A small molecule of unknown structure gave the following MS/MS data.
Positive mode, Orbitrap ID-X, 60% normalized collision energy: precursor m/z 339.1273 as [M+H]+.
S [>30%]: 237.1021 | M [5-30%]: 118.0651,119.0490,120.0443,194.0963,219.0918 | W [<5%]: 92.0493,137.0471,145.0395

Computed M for [M+H]+: 339.1273 - 1.0073 = 338.1200
Of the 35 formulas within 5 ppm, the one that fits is C18H18N4OS (-0.3 ppm, RDBE 12).
Formulas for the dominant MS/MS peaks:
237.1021 C15H13N2O+, loss of C3H6N2S
219.0918 C15H11N2+, loss of C3H8N2OS
145.0395 C8H5N2O+, loss of C10H14N2S
Q: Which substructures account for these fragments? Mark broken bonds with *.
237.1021 *n1c(-c2ccc(C)cc2)nc2ccccc2c1=O
145.0395 *c1nc2ccccc2c(=O)n1*
Conclusion: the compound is CCNC(=S)Nn1c(-c2ccc(C)cc2)nc2ccccc2c1=O, formula C18H18N4OS.
